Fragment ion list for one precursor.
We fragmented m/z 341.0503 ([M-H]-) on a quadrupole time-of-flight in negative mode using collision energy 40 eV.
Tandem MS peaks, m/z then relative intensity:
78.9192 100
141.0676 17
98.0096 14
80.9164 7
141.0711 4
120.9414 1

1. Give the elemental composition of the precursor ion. C14H18BrN2O3-
2. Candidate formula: C14H19BrN2O3
3. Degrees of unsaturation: 6
4. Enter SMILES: COc1ccc(Br)cc1CC(=O)NC(C(N)=O)C(C)C
